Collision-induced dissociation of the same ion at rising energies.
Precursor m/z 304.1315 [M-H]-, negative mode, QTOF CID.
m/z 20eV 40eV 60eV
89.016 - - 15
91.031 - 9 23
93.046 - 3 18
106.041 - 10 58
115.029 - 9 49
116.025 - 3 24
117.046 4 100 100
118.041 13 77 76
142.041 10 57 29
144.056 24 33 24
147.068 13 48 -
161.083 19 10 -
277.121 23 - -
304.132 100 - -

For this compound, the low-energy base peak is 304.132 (C16H14N7-) and the high-energy base peak is 117.046 (C7H5N2-).
{"fragments": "277.121 C15H13N6-; 161.083 C8H9N4-; 147.068 C7H7N4-; 144.056 C8H6N3-; 142.041 C8H4N3-; 118.041 C6H4N3-; 117.046 C7H5N2-; 116.025 C6H2N3-", "formula": "C16H15N7", "smiles": "Cc1cc2c(N3CC(Nc4ncccc4C#N)C3)nccn2n1"}
